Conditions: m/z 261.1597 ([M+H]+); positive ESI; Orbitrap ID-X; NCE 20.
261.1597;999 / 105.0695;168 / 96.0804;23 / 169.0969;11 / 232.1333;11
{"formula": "C15H20N2O2", "class": "Organoheterocyclic compounds > Azaspirodecane derivatives", "groups": "tertiary amine, carbamate, benzene ring, piperidine", "smiles": "O=C1NCC2(CCN(CCc3ccccc3)CC2)O1", "name": "fenspiride"}
